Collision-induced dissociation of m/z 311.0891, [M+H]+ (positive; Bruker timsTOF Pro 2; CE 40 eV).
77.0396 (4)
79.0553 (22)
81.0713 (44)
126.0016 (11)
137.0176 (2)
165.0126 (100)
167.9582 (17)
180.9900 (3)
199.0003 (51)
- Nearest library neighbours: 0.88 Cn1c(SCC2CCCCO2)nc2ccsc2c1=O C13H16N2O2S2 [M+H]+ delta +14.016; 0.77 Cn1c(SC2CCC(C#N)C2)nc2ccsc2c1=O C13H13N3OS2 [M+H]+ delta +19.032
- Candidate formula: C14H18N2O2S2
- Fragment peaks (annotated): 199.0003 C7H7N2OS2+; 167.9582 C6H2NOS2+; 165.0126 C7H5N2OS+; 81.0713 C6H9+; 79.0553 C6H7+; 77.0396 C6H5+
- Annotated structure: C(OC)C1(CSc2nc3ccsc3c(=O)n2C)CCC1
